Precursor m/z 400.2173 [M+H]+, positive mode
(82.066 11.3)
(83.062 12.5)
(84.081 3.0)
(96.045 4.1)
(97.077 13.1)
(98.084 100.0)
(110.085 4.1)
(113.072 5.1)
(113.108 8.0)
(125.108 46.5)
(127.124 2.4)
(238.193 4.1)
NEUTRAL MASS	399.2093
FORMULA	C21H29N5OS
RDBE	10
SMILES	CC(C(=O)NC1CCCC1)N1CCN(Cc2nnc(-c3ccccc3)s2)CC1
INSTRUMENT	Bruker timsTOF Pro 2
COLLISION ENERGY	60 eV
CCS	203.9
